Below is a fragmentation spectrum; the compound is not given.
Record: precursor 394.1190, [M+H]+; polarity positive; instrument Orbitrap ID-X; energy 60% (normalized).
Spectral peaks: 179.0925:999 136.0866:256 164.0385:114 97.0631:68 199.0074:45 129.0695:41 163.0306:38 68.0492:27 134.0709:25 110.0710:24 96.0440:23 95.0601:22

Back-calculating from [M+H]+, 394.1190 - 1.0073 yields a neutral mass of 393.1117 Da.
Accurate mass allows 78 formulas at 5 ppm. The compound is C18H21Cl2N5O (-1.5 ppm, 10 rings plus double bonds).
Main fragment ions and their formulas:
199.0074 C10H9Cl2+, loss of C8H13N5O
179.0925 C8H11N4O+, loss of C10H11Cl2N
164.0385 C10H9Cl+, loss of C8H13ClN5O
163.0306 C10H8Cl+, loss of C8H14ClN5O
136.0866 C7H10N3+, loss of C11H12Cl2N2O
129.0695 C10H9+, loss of C8H13Cl2N5O
97.0631 C4H7N3+, loss of C14H15Cl2N2O
For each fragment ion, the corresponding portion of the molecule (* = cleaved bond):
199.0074 *CCCC(*)c1ccc(Cl)c(Cl)c1
179.0925 *C(=O)NC1CCc2nc(C)nn2C1
136.0866 *C1CCc2nc(C)nn2C1
Correct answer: n12nc(C)nc1CCC(NC(=O)N1CCCC1c1ccc(Cl)c(Cl)c1)C2 with formula C18H21Cl2N5O
